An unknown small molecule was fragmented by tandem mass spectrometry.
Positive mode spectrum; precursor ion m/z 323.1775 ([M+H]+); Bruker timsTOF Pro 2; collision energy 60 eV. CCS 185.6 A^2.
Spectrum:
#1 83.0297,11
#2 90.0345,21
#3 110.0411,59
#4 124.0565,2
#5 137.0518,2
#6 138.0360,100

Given [M+H]+, one obtains M = 323.1775 - 1.0073 = 322.1702 Da.
Candidate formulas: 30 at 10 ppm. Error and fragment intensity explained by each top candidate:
C17H23FN2O3 +3.0 ppm, 100%
C20H22N2O2 +6.5 ppm, 62%
C15H31O3PS -9.1 ppm, 83%
Formula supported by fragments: C17H23FN2O3, +3.0 ppm, RDBE 7.
Going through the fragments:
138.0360 C7H5FNO+, loss of C10H19NO2
110.0411 C6H5FN+, loss of C11H19NO3
Fragment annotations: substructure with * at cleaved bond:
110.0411 *Nc1ccc(*)cc1F
Matched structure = 3-fluoro-4-(3-methylbutanamido)-N-(oxan-3-yl)benzamide, C17H23FN2O3, CC(C)CC(=O)Nc1ccc(C(=O)NC2CCCOC2)cc1F
